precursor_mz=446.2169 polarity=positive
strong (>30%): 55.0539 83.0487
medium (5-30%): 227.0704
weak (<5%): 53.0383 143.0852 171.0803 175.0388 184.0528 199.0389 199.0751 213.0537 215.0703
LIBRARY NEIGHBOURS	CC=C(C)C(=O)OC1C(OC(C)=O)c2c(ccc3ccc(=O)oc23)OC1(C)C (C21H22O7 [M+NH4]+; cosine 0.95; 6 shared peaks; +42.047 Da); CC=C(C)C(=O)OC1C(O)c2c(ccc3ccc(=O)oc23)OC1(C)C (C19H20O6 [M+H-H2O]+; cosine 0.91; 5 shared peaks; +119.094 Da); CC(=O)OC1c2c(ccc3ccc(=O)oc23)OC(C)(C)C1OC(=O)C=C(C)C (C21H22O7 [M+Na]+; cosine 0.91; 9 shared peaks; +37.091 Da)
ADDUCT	[M+NH4]+
CANDIDATE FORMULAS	C24H28O7 (-1.0 ppm), C13H24F4N10S (-2.7 ppm), C20H36Cl2FO2P (+3.9 ppm); 77 CHNOPSFCl formulas within 5 ppm
FORMULA	C24H28O7
FRAGMENTS	227.0704 C14H11O3+; 83.0487 C5H7O+; 55.0539 C4H7+
NP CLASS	Shikimates and Phenylpropanoids; Coumarins
SMILES	CC=C(C)C(=O)OC1C(OC(=O)CC(C)C)c2c(ccc3ccc(=O)oc23)OC1(C)C
NAME	Praeruptorin E
MAIN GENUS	Rhinacanthus
INSTRUMENT	Orbitrap ID-X
COLLISION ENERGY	NCE 60
